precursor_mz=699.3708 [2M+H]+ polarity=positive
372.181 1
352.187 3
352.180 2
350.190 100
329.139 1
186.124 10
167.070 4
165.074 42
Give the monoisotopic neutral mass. 349.1824. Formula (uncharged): C18H27N3O2S. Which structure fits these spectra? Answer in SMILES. CCC(=O)N1CCC(NC(=O)NCc2cc3c(s2)CCCCC3)C1. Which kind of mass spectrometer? Bruker timsTOF Pro 2. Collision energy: 20 eV. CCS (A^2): 257.4.
